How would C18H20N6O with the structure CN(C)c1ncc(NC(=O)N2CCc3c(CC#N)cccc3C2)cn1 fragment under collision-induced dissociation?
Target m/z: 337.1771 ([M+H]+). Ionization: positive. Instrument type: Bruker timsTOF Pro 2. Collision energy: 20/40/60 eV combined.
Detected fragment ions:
- high (above 30% of base peak): 165.078 [C7H9N4O+]; 337.177 [C18H21N6O+]
- mid (5-30%): 122.036 [C5H4N3O+]; 150.054 [C6H6N4O+]; 163.062 [C7H7N4O+]; 173.108 [C11H13N2+]
- low (below 5%): 121.029 [C5H3N3O+]; 149.047 [C6H5N4O+]
